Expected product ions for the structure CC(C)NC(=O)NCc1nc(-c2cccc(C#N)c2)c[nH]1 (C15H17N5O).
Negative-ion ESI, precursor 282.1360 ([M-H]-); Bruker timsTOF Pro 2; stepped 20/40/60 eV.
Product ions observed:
# Ion m/z	Relative (%)	Annotation
141.046	2.4	C9H5N2-
168.057	5.6	C10H6N3-
181.065	18.4
197.083	100.0	C11H9N4-
